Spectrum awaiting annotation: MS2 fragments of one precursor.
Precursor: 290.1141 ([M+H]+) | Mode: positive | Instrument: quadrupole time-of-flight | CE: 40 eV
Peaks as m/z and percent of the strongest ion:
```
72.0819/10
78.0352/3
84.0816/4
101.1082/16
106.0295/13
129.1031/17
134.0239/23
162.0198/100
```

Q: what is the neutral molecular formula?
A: C14H15N3O4
Q: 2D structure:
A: CCN(C(=O)c1ccc2oc(=O)[nH]c2c1)C1CCNC1=O
Q: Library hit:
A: N-ethyl-2-oxo-N-(2-oxopyrrolidin-3-yl)-2,3-dihydro-1,3-benzoxazole-5-carboxamide
